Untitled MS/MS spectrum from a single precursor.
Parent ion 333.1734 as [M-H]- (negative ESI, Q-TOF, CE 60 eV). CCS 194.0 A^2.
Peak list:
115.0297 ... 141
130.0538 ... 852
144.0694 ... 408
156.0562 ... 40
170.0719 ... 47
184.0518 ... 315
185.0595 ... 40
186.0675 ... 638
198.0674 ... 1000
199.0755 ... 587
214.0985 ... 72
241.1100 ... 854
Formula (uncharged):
C20H22N4O
Connectivity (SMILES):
Cc1nc2cc(C(=O)N3CCN(Cc4ccccc4)CC3)ccc2[nH]1
